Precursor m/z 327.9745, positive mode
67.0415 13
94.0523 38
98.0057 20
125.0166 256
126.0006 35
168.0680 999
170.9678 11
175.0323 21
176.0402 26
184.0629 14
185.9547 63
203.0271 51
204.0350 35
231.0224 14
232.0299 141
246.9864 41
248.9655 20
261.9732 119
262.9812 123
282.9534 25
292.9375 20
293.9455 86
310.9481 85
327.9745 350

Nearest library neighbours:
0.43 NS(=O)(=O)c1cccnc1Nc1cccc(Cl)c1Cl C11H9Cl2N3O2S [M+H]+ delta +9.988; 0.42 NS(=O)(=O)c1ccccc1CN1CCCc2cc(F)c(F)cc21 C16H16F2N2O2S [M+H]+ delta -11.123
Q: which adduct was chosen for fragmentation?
[M+H]+
Molecular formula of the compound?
C11H10BrN3O2S
SMILES:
NS(=O)(=O)c1cnccc1Nc1cccc(Br)c1
Instrument:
Orbitrap ID-X
Energy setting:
NCE 45%
